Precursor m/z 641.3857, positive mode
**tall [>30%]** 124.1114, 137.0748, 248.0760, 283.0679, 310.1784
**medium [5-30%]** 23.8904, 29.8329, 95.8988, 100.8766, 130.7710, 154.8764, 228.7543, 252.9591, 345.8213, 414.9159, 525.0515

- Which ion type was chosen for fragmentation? [2M+H]+
- exact_mass_neutral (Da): 320.1900
- Elemental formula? C18H25FN2O2
- Formula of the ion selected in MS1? C36H51F2N4O4+
- Elucidated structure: Cc1ccc(F)c(CCNC(=O)N2CCC(O)CC23CCC3)c1
- Which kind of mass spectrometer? Bruker timsTOF Pro 2
- CE: 60 eV
- Collision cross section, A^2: 239.8
